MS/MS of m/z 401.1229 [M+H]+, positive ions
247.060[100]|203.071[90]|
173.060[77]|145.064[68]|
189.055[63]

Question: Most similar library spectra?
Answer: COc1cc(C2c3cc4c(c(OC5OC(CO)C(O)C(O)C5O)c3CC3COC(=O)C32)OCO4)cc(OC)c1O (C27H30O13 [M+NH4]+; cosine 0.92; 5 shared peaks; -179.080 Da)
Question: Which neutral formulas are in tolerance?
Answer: C21H20O8 (-0.5 ppm), C22H19ClF2N2O (+0.6 ppm), C9H20F4N6O5S (+1.1 ppm); 95 CHNOPSFCl formulas within 5 ppm
Question: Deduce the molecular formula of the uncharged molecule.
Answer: C21H20O8
Question: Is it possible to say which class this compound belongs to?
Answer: Lignans, neolignans and related compounds > Lignan lactones
Question: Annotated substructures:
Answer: lactone, phenol, methoxy, benzene ring
Question: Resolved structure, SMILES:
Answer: c1c(C2c3cc4c(c(O)c3CC3COC(=O)C32)OCO4)cc(OC)c(O)c1OC
Question: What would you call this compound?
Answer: 4-hydroxy-9-(4-hydroxy-3,5-dimethoxy-phenyl)-5a,6,8a,9-tetrahydro-5H-isobenzofuro[6,5-f][1,3]benzodioxol-8-one
Question: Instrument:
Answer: Orbitrap ID-X
Question: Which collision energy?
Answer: merged NCE 20/30/60
